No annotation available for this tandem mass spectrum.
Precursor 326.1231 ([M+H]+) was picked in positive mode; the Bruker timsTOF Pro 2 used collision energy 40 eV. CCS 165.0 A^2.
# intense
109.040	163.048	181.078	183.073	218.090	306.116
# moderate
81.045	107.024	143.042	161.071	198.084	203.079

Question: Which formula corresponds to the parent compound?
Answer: C14H14F3N5O
Question: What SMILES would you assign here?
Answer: O=C(c1ccnnc1)N1CCCC(c2ncc(C(F)(F)F)[nH]2)C1
